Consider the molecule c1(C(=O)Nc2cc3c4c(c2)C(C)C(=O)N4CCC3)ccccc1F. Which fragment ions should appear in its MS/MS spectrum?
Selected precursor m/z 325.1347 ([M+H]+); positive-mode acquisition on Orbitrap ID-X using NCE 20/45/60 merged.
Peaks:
pk 123.0238 76 [C7H4FO+] | pk 130.0648 2 [C9H8N+] | pk 148.0755 4 | pk 158.0961 2 [C11H12N+] | pk 176.0705 3 | pk 185.1074 5 [C12H13N2+] |
pk 186.0913 15 [C12H12NO+] | pk 187.0863 3 [C11H11N2O+] | pk 189.0782 5 | pk 201.1022 8 [C12H13N2O+] | pk 202.1099 3 [C12H14N2O+] | pk 204.1020 13 |
pk 269.1088 9 [C16H14FN2O+] | pk 307.1244 5 [C19H16FN2O+] | pk 325.1344 100 [C19H18FN2O2+]
